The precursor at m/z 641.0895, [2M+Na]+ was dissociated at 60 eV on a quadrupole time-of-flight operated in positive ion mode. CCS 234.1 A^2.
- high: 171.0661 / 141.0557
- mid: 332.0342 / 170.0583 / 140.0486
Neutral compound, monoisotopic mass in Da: 309.0493
Suggest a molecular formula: C14H15NO3S2
Precursor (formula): C28H30N2NaO6S4+
Major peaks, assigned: 170.0583 C9H9NNaO+
Proposed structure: Cc1ccc(S(=O)(=O)N2c3ccccc3CC2CO)s1
Assigned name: {1-[(5-methylthiophen-2-yl)sulfonyl]-2,3-dihydro-1H-indol-2-yl}methanol
